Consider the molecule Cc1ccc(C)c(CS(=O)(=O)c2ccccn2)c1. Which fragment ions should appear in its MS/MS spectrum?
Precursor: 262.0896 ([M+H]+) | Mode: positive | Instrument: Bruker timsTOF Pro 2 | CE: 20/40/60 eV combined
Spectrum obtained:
**abundant (above 30% of base peak)** 119.087 [C9H11+]
**less abundant (5-30%)** 77.038 [C6H5+],91.055 [C7H7+],104.062 [C8H8+]
**low abundance (below 5%)** 65.039,103.054 [C8H7+],117.070 [C9H9+]
CCS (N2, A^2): 154.1
